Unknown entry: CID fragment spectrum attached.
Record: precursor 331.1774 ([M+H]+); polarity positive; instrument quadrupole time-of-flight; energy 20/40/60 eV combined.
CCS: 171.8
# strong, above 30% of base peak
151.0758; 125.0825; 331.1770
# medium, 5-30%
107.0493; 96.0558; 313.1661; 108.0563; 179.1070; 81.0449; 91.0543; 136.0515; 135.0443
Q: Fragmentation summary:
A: 313.1661 C17H21N4O2+, 179.1070 C11H15O2+, 151.0758 C9H11O2+, 125.0825 C5H9N4+, 108.0563 C5H6N3+, 107.0493 C7H7O+, 96.0558 C4H6N3+, 81.0449 C4H5N2+
Q: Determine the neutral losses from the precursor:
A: H2O (water) to 313.1661
Q: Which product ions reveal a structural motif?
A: 107.0493 = hydroxybenzyl; 91.0543 = benzyl/tropylium
Q: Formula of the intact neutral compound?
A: C17H22N4O3
Q: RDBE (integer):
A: 9
Q: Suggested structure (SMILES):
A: COc1ccc(CC(C)C(=O)NCc2nccc(N)n2)cc1OC
